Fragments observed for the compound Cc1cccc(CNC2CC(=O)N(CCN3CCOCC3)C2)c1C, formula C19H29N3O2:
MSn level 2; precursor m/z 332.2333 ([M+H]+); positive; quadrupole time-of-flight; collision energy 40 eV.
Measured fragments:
# Minor [up to 5%]
117.0711 [C9H9+], 91.0551 [C7H7+]
# Intermediate [5 to 30%]
245.1657 [C15H21N2O+], 127.0874 [C6H11N2O+], 110.0608 [C6H8NO+]
# Dominant [over 30%]
119.0862 [C9H11+]
Collision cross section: 179.5
